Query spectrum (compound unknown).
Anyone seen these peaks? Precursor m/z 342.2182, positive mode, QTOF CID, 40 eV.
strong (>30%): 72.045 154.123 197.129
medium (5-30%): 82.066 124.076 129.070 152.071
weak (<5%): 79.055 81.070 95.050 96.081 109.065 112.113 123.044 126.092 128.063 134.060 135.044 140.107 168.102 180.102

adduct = [M+H]+
formula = C20H27N3O2
groups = amide; urea; benzene ring; piperidine
smiles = CN(C)C(=O)CC1CCN(C(=O)NC2C3Cc4ccccc4C32)CC1
